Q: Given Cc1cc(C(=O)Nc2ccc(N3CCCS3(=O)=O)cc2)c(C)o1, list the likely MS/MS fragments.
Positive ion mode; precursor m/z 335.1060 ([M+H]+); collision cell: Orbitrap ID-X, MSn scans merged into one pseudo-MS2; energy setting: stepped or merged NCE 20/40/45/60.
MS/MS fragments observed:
Peak, mass/charge, norm. int.
1, 123.044, 1.000
2, 335.106, 0.981
3, 43.018, 0.591
4, 145.076, 0.349
5, 211.054, 0.301
6, 117.057, 0.286
7, 81.033, 0.286
8, 53.039, 0.242
9, 97.065, 0.233
10, 243.113, 0.154
11, 144.068, 0.151
12, 119.060, 0.125
